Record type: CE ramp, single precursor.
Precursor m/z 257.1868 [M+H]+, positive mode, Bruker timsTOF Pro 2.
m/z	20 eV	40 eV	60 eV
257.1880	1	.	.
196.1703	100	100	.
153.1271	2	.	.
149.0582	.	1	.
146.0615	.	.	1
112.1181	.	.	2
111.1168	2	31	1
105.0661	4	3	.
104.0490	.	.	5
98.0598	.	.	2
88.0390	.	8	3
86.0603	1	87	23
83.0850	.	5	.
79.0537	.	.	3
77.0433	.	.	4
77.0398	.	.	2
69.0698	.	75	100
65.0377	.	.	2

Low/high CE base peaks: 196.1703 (C12H22NO+) / 69.0698 (C5H9+).
1. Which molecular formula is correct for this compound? C13H24N2O3
2. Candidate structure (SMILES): CC1(C)CCCCC1CC(=O)NCCOC(N)=O
